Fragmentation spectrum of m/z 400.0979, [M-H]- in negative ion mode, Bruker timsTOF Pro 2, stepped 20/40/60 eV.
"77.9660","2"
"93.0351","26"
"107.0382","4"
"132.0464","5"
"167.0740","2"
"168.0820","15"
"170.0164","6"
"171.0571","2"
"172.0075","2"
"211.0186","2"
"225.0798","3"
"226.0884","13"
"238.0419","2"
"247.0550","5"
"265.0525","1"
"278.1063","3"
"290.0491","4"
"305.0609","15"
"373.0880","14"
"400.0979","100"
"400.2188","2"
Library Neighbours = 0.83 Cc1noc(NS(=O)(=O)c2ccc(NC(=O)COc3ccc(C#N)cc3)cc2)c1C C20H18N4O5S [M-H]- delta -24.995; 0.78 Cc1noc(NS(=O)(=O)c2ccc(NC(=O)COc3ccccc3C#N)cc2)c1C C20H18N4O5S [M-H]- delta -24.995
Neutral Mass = 401.1045
Formula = C19H19N3O5S
Fragments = 305.0609 C14H13N2O4S-, 226.0884 C14H12NO2-, 93.0351 C6H5O-
Rdbe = 12
Smiles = c1(S(=O)(=O)Nc2onc(C)c2C)ccc(NC(=O)COc2ccccc2)cc1
